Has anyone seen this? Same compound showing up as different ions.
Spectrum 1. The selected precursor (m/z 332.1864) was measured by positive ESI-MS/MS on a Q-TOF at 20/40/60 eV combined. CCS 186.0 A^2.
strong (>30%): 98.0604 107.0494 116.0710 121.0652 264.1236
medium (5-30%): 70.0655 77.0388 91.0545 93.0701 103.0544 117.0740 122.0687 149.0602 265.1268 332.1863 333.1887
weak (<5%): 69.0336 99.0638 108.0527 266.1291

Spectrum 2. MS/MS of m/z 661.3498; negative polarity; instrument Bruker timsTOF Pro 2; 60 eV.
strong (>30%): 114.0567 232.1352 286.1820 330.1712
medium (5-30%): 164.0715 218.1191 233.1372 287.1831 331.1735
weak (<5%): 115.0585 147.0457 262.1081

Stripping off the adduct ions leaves 331.1791 from 332.1864 as [M+H]+; 331.1785 from 661.3498 as [2M-H]-.
Formula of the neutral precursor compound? C19H25NO4
Write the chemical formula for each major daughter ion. from the [2M-H]- precursor, 330.1712 C19H24NO4-, 286.1820 C18H24NO2-, 232.1352 C14H18NO2-, 164.0715 C9H10NO2-, 114.0567 C5H8NO2-
Identify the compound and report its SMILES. O=C(O)C1CCN(C(=O)CCc2cccc(OC3CCCC3)c2)C1
